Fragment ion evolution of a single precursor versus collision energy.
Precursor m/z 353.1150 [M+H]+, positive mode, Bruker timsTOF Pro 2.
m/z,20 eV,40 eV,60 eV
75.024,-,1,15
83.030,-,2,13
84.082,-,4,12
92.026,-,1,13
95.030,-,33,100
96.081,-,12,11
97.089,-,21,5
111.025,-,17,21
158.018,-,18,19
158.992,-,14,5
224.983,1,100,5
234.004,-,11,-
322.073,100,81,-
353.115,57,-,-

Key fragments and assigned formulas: 322.073 C13H15F3NO3S+, 234.004 C8H6F2NO3S+, 224.983 C7H4F3O3S+, 97.089 C6H11N+, 96.081 C6H10N+, 84.082 C5H10N+. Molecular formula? C14H19F3N2O3S. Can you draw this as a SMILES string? C(NC)C1CCN(S(=O)(=O)c2ccccc2OC(F)(F)F)CC1. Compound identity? methyl({1-[2-(trifluoromethoxy)benzenesulfonyl]piperidin-4-yl}methyl)amine.
